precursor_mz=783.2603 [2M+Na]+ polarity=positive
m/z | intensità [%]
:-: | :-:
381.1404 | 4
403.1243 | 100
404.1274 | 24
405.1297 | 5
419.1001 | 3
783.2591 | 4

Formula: C19H19F3N2O3. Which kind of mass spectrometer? Bruker timsTOF Pro 2. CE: 20 eV. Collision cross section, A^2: 271.0.
